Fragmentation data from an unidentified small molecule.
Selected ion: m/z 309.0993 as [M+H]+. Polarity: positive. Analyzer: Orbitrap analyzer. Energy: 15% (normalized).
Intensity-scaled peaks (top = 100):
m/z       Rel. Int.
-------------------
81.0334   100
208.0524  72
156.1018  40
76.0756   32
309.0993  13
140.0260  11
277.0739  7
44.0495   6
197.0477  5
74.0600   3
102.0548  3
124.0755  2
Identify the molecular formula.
C15H17ClN2O3
SMILES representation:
COCCN(Cc1ccoc1)C(=O)Nc1ccccc1Cl
